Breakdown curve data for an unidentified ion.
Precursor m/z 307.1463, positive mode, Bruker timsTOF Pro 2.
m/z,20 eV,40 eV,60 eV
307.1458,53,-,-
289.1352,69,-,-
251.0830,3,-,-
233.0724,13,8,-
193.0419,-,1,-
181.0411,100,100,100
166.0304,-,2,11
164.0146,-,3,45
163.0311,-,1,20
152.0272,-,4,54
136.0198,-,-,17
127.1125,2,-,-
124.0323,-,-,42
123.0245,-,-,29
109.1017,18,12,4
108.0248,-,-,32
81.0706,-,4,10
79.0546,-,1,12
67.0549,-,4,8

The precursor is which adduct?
[M+H]+
Exercise: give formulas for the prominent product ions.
289.1352 C16H18FN2O2+; 233.0724 C12H10FN2O2+; 181.0411 C8H6FN2O2+; 164.0146 C8H3FNO2+; 163.0311 C8H4FN2O+; 109.1017 C8H13+; 81.0706 C6H9+; 79.0546 C6H7+
What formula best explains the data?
C16H19FN2O3
SMILES:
C1(C)(C)OC(C)(C)CC1n1ncc2c(O)ccc(F)c2c1=O
